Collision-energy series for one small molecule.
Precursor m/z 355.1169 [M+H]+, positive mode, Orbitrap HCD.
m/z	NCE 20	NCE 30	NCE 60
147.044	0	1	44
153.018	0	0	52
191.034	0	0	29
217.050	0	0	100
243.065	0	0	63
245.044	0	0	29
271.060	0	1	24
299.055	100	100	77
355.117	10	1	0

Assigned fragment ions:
299.055 C16H11O6+; 271.060 C15H11O5+; 243.065 C14H11O4+; 153.018 C7H5O4+
Determine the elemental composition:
C20H18O6
Assign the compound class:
Isoflavonoids
Classify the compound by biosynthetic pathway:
Shikimates and Phenylpropanoids / Isoflavonoids / Isoflavones
In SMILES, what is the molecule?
C(C)(C)=CCc1c(O)ccc(-c2coc3cc(O)cc(O)c3c2=O)c1O
Title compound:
Licoisoflavone A
